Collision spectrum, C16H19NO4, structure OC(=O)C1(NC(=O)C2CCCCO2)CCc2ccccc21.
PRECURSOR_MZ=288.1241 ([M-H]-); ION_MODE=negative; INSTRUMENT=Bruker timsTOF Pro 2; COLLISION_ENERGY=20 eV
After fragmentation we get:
83.049:12[C5H7O-] 128.071:5[C6H10NO2-] 130.066:7[C9H8N-] 132.082:6[C9H10N-] 188.072:3[C11H10NO2-] 214.124:4[C14H16NO-] 216.139:2[C14H18NO-] 226.123:14[C15H16NO-] 244.134:100[C15H18NO2-]
